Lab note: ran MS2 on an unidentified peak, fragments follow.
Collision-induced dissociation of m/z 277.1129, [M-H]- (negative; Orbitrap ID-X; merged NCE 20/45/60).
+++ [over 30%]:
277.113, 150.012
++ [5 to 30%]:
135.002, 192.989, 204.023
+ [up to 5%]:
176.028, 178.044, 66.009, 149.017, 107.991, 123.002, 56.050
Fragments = 204.023 C9H6N3OS-; 150.012 C6H4N3S-; 135.002 C6H3N2S-
Formula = C13H18N4OS
Rdbe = 7
Smiles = CC(Nc1ncnc2ccsc12)C(=O)NC(C)(C)C
